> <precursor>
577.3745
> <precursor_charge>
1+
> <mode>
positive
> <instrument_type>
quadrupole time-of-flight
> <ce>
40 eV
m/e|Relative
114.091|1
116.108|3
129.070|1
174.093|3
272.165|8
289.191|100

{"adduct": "[2M+H]+", "formula": "C17H24N2O2", "fragments": "289.191 C17H25N2O2+; 272.165 C17H22NO2+; 174.093 C11H12NO+; 116.108 C6H14NO+", "smiles": "CC1CN(C(=O)Cc2cccc3c2CCNC3)C(C)CO1", "name": "1-(2,5-dimethylmorpholin-4-yl)-2-(1,2,3,4-tetrahydroisoquinolin-5-yl)ethan-1-one"}
